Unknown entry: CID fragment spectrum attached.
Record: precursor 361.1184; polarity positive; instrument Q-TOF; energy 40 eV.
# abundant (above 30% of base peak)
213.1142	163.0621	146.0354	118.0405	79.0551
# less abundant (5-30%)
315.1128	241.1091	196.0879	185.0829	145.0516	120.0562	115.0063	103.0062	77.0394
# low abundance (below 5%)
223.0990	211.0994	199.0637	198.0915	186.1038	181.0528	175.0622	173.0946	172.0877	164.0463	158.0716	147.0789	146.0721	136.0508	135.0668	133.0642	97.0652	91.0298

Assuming [M+H]+, subtracting the adduct gives 361.1184 - 1.0073 = 360.1111 Da for the neutral.
formula_candidates=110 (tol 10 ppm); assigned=C16H17ClN6O2; error=+2.7 ppm; rdbe=11
Fragment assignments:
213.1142 C12H13N4+, loss of C4H5ClN2O2
185.0829 C10H9N4+, loss of C6H9ClN2O2
163.0621 C7H7N4O+, loss of C9H11ClN2O
146.0354 C7H4N3O+, loss of C9H14ClN3O
145.0516 C7H5N4+, loss of C9H13ClN2O2
118.0405 C6H4N3+, loss of C10H14ClN3O2
103.0062 C3H4ClN2+, loss of C13H14N4O2
79.0551 C6H7+, loss of C10H11ClN6O2
77.0394 C6H5+, loss of C10H13ClN6O2
Putative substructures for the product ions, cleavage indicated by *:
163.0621 *NC(=O)c1ccn2ccnc2n1
146.0354 *C(=O)c1ccn2ccnc2n1
118.0405 *c1ccn2ccnc2n1
103.0062 *n1cc(Cl)cn1
The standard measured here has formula C16H17ClN6O2 and structure n1cc(Cl)cn1CC1CC(O)C(NC(=O)c2ccn3ccnc3n2)C1.
Heads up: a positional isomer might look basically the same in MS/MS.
